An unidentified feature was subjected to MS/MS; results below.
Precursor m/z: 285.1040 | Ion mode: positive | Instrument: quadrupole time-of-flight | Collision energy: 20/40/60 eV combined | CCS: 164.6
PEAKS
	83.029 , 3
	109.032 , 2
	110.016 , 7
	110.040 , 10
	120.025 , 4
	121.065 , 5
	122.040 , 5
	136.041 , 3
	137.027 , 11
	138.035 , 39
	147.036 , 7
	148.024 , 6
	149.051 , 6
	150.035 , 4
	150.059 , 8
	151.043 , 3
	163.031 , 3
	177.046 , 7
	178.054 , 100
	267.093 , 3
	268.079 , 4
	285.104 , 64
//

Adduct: [M+H]+. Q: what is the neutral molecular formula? C16H13FN2O2. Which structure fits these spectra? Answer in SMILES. Cc1ccccc1OCc1nc2cc(F)ccc2c(=O)[nH]1.
